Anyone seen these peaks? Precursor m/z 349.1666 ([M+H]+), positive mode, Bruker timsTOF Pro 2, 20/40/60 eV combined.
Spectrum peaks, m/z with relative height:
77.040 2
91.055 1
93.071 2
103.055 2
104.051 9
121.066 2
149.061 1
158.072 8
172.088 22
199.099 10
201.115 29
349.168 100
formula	C20H20N4O2
name	2-(2-methylphenyl)-2-{3-phenyl-5H,6H,7H,8H-[1,2,4]triazolo[4,3-a]pyrazin-7-yl}acetic acid
smiles	Cc1ccccc1C(C(=O)O)N1CCn2c(nnc2-c2ccccc2)C1
